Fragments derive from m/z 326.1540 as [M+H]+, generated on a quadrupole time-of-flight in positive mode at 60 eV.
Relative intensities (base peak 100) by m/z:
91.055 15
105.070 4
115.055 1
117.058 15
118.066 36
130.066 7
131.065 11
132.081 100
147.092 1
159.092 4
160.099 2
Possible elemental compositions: C13H17F2N7O (+1.4 ppm), C15H23N3O3S (+2.2 ppm), C20H20FNO2 (-3.3 ppm), C16H16FN7 (+4.9 ppm), C15H20FN3O4 (+9.0 ppm); 36 CHNOPSFCl formulas within 10 ppm. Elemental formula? C15H23N3O3S. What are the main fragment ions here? 132.081 C9H10N+; 118.066 C8H8N+; 117.058 C8H7N+. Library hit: 3-(1-methanesulfonyl-2,3,4,5-tetrahydro-1H-1,4-benzodiazepin-4-yl)-N,N-dimethylpropanamide. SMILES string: CN(C)C(=O)CCN1CCN(S(C)(=O)=O)c2ccccc2C1.
